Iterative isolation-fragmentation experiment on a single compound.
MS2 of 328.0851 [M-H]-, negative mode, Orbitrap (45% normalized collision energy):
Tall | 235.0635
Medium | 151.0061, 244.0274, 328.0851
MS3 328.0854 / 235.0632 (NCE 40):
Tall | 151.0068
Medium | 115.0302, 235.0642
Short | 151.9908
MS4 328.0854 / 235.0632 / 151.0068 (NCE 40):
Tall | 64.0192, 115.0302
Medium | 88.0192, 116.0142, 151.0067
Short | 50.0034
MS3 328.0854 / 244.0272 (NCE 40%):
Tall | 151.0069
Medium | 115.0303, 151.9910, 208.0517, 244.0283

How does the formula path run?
C17H15ClN3O2-, minus C5H8O gives C12H7ClN3O-
Question: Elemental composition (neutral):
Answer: C17H16ClN3O2
Question: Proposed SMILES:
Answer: CCCCC(=O)Nc1ccc(-c2nc3ncccc3o2)c(Cl)c1
